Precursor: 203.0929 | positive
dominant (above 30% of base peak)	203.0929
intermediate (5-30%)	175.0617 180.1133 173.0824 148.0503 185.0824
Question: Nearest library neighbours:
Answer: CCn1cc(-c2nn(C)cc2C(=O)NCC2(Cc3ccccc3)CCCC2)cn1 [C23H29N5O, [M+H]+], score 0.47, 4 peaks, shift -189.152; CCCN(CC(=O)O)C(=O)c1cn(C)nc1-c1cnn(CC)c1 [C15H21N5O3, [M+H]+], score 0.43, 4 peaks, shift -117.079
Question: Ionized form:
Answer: [M+H-H2O]+
Question: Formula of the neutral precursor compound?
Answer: C10H12N4O2
Question: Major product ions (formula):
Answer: 185.0824 C10H9N4+, 175.0617 C8H7N4O+, 173.0824 C9H9N4+
Question: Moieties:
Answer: carboxylic acid, pyrazole
Question: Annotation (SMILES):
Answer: CCn1cc(-c2nn(C)cc2C(=O)O)cn1
Question: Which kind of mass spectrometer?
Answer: Orbitrap ID-X
Question: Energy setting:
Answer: 20% (normalized)
